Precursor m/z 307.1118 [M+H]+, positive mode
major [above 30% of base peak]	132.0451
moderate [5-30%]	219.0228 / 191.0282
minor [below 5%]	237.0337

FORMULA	C15H18N2O3S
PRECURSOR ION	C15H19N2O3S+
SMILES	CC(C)CCn1c(SCC(=O)O)nc2ccccc2c1=O
INSTRUMENT	Bruker timsTOF Pro 2
COLLISION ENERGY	40 eV
CCS	170.0
